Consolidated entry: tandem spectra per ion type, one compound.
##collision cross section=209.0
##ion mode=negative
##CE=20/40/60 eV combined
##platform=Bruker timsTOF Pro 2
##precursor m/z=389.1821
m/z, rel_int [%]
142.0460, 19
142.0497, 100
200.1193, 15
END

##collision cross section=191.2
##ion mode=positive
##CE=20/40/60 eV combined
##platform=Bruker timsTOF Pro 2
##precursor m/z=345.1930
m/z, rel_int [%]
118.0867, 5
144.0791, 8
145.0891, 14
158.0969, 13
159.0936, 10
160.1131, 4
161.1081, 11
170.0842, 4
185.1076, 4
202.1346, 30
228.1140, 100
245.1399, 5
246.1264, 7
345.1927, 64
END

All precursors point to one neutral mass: 344.1839 from 389.1821 as [M+HCOO]-, 344.1857 from 345.1930 as [M+H]+.
{"formula": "C18H24N4O3", "fragments": "from the [M+HCOO]- precursor, 200.1193 C12H14N3-; 142.0497 C6H8NO3-", "smiles": "Cc1cc(C)cc(-n2nc(NC(=O)NC3(CO)CCOC3)cc2C)c1", "name": "3-[1-(3,5-dimethylphenyl)-5-methyl-1H-pyrazol-3-yl]-1-[3-(hydroxymethyl)oxolan-3-yl]urea"}
